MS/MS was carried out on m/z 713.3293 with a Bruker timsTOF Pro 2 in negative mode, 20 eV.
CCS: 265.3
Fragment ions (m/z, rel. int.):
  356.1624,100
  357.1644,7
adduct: [2M-H]-
formula: C19H23N3O4
precursor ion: C38H45N6O8-
fragments: 356.1624 C19H22N3O4-
rdbe: 10
